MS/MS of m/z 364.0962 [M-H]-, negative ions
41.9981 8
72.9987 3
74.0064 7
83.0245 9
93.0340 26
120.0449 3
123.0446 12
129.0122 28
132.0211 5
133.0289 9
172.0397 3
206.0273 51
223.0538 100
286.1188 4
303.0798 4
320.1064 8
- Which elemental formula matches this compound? C16H19N3O5S
- Detected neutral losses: CO2 (carbon dioxide) to 320.1064
- Diagnostic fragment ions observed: 41.9981 = cyanate
- Which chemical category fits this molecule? Organoheterocyclic compounds > Lactams > Beta lactams
- What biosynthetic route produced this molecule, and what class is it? Amino acids and Peptides; β-lactams
- Annotation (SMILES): N(C(=O)C(N)c1ccc(O)cc1)C1C(=O)N2C1SC(C)(C)C2C(=O)O
- Exam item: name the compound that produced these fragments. amoxicillin
- Natural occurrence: Podophyllum peltatum, Arundo donax
- Which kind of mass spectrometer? Orbitrap ID-X
- CE: stepped or merged NCE 15/20/60
